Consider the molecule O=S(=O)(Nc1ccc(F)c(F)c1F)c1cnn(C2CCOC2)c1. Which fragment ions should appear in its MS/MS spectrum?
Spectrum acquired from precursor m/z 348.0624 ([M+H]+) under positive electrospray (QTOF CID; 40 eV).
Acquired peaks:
- >30%: 147.0296	138.0792	278.0196
- 5-30%: 130.9915	146.0231	120.0693	187.0616
- <5%: 99.0011
Ion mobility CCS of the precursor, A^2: 171.8
